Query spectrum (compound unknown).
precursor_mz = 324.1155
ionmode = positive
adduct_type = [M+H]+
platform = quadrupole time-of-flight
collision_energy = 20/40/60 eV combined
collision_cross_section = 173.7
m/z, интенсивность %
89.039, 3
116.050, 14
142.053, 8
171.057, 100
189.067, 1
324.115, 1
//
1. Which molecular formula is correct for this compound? C18H14FN3O2
2. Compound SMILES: O=C(c1ccn(-c2ccccc2)n1)N1CCOc2ccc(F)cc21
